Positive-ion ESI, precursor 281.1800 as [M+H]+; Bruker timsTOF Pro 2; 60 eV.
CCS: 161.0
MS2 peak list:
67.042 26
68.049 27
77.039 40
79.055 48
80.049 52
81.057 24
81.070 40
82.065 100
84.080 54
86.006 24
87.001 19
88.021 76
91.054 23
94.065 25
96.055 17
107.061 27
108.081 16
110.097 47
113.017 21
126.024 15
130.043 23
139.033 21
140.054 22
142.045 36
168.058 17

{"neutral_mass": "280.1722", "precursor_ion": "C14H25N4S+", "fragments": "142.045 C5H8N3S+; 110.097 C7H12N+; 84.080 C5H10N+; 82.065 C5H8N+; 81.070 C6H9+; 80.049 C5H6N+; 79.055 C6H7+; 77.039 C6H5+", "formula": "C14H24N4S", "rdbe": "5", "groups": "tertiary amine; pyrrolidine", "smiles": "N1(c2nc(CC)ns2)CCC2CCC(C1)N2C(C)C"}
